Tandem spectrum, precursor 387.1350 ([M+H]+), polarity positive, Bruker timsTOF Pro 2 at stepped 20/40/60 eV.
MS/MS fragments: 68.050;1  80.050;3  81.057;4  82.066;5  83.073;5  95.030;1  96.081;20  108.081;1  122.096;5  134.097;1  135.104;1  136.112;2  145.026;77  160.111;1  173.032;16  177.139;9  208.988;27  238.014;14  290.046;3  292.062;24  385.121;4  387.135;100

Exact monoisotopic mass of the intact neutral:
386.1276
Molecular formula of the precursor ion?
C18H22F3N2O2S+
Write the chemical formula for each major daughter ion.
292.062 C12H13F3NO2S+, 238.014 C8H7F3NO2S+, 208.988 C7H4F3O2S+, 177.139 C11H17N2+, 145.026 C7H4F3+, 122.096 C8H12N+, 96.081 C6H10N+, 82.066 C5H8N+
Determine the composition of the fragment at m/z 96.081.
C6H10N+
Identify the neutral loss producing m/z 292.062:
C6H9N
Which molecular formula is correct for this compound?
C18H21F3N2O2S
How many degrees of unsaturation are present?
8
Can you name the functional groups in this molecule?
sulfonamide; benzene ring; piperidine; trifluoromethyl
Top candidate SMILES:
Cc1ccc(C)n1C1CCN(S(=O)(=O)c2ccc(C(F)(F)F)cc2)CC1
